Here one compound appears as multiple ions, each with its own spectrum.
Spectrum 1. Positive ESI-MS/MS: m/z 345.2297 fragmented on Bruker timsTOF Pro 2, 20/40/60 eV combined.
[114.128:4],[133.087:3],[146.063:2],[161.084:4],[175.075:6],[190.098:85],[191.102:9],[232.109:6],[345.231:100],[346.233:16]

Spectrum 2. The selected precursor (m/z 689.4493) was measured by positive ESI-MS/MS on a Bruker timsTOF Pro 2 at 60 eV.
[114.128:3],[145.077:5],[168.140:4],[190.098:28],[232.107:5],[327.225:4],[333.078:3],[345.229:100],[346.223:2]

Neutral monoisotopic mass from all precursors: 344.2224 from 345.2297 as [M+H]+, 344.2210 from 689.4493 as [2M+H]+.
Identify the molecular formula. C19H28N4O2
Q: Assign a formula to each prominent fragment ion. from the [2M+H]+ precursor, 345.229 C19H29N4O2+; 232.107 C12H14N3O2+; 190.098 C10H12N3O+; 168.140 C10H18NO+; 114.128 C7H16N+
Deduced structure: Cc1nc2c(c(C)c1CCC(=O)N1CCCCC(C)C1)c(=O)[nH]n2C
Proper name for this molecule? 1,4,6-trimethyl-5-[3-(3-methylazepan-1-yl)-3-oxopropyl]-1H,2H,3H-pyrazolo[3,4-b]pyridin-3-one
